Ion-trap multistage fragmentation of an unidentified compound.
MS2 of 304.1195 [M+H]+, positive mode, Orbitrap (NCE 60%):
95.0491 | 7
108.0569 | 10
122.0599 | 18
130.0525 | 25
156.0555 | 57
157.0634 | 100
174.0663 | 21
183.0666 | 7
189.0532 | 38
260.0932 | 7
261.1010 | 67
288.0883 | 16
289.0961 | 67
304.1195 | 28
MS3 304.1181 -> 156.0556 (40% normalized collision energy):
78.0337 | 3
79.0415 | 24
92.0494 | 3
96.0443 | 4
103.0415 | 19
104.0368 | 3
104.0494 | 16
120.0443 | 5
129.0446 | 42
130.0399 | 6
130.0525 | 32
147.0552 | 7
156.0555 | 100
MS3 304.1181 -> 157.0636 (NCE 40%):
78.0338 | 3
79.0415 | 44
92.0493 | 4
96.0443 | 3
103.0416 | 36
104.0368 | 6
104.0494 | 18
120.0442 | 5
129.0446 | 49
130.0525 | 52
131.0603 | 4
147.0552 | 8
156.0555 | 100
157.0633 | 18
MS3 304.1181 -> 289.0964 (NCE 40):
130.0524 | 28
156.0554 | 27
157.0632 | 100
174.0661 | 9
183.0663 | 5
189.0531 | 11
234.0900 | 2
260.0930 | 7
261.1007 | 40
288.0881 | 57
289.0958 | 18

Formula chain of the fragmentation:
C17H14N5O+ -(CH3)-> C16H11N5O+
Molecular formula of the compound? C17H13N5O. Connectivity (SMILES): c1ncccc1-c1ccnc2nc(-c3ccc(OC)cc3)nn12. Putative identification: 2-(4-methoxyphenyl)-7-(pyridin-3-yl)[1,2,4]triazolo[1,5-a]pyrimidine.
